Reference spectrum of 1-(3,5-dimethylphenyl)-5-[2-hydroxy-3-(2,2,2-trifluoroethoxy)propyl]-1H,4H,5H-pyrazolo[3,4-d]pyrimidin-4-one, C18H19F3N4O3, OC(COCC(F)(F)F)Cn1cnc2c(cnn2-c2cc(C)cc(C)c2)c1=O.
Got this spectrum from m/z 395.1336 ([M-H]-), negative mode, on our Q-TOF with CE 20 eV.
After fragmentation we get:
  [239.0941:1.000] (C13H11N4O-)
  [240.0899:0.030]
  [240.1035:0.029]
  [253.1093:0.087] (C14H13N4O-)
  [253.1149:0.020]
  [395.1353:0.033] (C18H18F3N4O3-)
